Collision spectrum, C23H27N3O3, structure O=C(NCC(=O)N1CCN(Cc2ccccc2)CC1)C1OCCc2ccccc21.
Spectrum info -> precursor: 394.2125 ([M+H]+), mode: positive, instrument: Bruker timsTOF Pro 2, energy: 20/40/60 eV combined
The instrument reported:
abundant: [133.0656, 177.1395, 394.2131]
less abundant: [91.0555, 105.0709]
low abundance: [79.0556, 103.0551, 115.0554, 218.0821]
CCS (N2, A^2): 190.3
